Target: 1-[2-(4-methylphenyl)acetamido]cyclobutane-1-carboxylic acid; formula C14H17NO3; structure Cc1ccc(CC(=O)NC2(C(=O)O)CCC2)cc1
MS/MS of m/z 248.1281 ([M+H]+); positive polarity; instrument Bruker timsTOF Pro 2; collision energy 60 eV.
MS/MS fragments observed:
strong, > 30 %:
77.039 [C6H5+] 79.055 [C6H7+] 103.055 [C8H7+] 105.070 [C8H9+]
medium, 5–30 %:
70.066 [C4H8N+]
CCS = 232.7
